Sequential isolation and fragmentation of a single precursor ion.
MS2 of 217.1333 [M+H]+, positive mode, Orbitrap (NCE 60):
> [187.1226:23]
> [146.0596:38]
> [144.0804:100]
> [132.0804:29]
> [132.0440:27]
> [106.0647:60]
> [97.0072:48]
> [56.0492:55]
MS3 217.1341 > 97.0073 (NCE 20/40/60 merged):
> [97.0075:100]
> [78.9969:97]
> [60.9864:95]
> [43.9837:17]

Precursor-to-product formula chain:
C13H17N2O+ -(C5H16N2O)-> C8H+
Empirical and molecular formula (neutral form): C13H16N2O. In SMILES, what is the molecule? C1CNCCC12Cc1ccccc1NC2=O. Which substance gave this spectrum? 1'H-Spiro[piperidine-4,3'-quinolin]-2'(4'H)-one.
